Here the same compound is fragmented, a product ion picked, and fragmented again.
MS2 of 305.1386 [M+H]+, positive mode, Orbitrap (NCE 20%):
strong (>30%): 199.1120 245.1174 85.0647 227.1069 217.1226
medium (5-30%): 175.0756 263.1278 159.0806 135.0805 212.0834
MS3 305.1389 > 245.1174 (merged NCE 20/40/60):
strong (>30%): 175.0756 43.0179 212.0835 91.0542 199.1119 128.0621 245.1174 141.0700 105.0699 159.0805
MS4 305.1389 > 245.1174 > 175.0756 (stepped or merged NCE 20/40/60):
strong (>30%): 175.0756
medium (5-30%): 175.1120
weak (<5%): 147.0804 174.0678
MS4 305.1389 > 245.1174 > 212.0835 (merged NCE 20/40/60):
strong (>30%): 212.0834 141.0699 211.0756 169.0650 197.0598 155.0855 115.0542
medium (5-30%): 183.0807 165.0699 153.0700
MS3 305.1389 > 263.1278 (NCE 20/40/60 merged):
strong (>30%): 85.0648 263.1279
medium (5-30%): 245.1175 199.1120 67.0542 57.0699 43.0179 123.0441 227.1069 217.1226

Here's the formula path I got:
C17H21O5+ -(C2H4O2)-> C15H17O3+ -(C4H6O)-> C11H11O2+
C17H21O5+ -(C2H4O2)-> C15H17O3+ -(CH5O)-> C14H12O2+
C17H21O5+ -(C2H2O)-> C15H19O4+
1. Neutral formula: C17H20O5
2. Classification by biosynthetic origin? Terpenoids; Sesquiterpenoids
3. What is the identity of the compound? 1,10-Epoxydecompositin
4. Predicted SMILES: CC(=O)OC1c2c(C)coc2C(=O)C23OC2CCC(C)C13C
5. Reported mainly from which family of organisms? Asteraceae
